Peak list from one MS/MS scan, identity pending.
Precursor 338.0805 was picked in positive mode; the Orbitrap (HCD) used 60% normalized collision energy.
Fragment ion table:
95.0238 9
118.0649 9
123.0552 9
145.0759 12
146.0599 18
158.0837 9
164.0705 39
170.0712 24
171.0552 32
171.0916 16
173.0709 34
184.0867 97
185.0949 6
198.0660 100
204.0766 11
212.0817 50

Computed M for [M+H]+: 338.0805 - 1.0073 = 337.0732
Note: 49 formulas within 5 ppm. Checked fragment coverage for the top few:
C14H15N3O5S -0.1 ppm, 100%
C16H12N5O2P +1.1 ppm, 100%
C13H13FN5O3P -2.3 ppm, 100%
Peak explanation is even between C14H15N3O5S and C16H12N5O2P. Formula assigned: C14H15N3O5S (-0.1 ppm, RDBE 9).
Main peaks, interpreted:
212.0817 C12H10N3O+, loss of C2H6O4S
198.0660 C11H8N3O+, loss of C3H8O4S
184.0867 C11H10N3+, loss of C3H6O5S
173.0709 C10H9N2O+, loss of C4H7NO4S
171.0552 C10H7N2O+, loss of C4H9NO4S
Compound: O=C(O)c1ccn(-c2cccc(NC(=O)C(C)S(C)(=O)=O)c2)n1; Formula: C14H15N3O5S
